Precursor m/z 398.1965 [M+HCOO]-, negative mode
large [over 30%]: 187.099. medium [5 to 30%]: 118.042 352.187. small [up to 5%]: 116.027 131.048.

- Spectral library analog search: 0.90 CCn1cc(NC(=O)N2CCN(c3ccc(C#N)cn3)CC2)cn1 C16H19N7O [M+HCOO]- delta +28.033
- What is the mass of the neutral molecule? 353.1964
- Which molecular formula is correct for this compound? C18H23N7O
- Give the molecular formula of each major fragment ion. 352.187 C18H22N7O-; 187.099 C10H11N4-; 118.042 C6H4N3-
- What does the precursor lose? CH2O2 (formic acid from the adduct) to 352.187
- Please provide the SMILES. Cc1c(C(C)NC(=O)N2CCN(c3ccc(C#N)cn3)CC2)cnn1C
- MS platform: Bruker timsTOF Pro 2
- CE: stepped 20/40/60 eV
- Collision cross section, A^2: 201.3
